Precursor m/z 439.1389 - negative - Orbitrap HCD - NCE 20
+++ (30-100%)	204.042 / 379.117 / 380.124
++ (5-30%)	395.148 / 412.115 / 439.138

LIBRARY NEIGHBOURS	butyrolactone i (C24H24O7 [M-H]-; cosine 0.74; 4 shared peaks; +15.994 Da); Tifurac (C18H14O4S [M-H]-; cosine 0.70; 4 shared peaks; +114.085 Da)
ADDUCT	[M-H]-
NEUTRAL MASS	440.1471
CANDIDATE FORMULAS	C24H24O8 (-2.1 ppm), C12H28Cl2F2N8OS (+2.2 ppm), C20H35Cl2O2PS (-2.4 ppm); 130 CHNOPSFCl formulas within 5 ppm
FORMULA	C24H24O8
FRAGMENTS	380.124 C22H20O6-; 379.117 C22H19O6-; 204.042 C11H8O4-
CLASS	Fatty acid esters
NP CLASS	Shikimates and Phenylpropanoids > Lignans > Neolignans
GROUPS	ester, lactone, phenol, methoxy, benzene ring, epoxide
SMILES	COC(=O)C1(Cc2ccc(O)c(CC3OC3(C)C)c2)OC(=O)C(O)=C1c1ccc(O)cc1
NAME	Butyrolactone III
MAIN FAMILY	Trichocomaceae
